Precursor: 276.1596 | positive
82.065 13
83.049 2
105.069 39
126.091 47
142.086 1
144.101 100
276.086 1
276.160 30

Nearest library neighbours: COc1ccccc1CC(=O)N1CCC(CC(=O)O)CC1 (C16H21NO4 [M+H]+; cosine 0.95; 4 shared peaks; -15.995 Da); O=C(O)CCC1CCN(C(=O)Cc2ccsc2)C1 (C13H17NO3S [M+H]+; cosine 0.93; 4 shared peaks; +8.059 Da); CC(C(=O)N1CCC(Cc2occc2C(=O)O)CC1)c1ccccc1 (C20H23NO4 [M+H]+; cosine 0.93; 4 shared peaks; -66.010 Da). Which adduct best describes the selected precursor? [M+H]+. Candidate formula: C16H21NO3. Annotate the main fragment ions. 144.101 C7H14NO2+; 126.091 C7H12NO+; 105.069 C8H9+; 82.065 C5H8N+. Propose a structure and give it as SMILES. c1(C)ccccc1CC(=O)N1CCC(CC(=O)O)CC1. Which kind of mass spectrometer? Orbitrap ID-X. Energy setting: NCE 30.
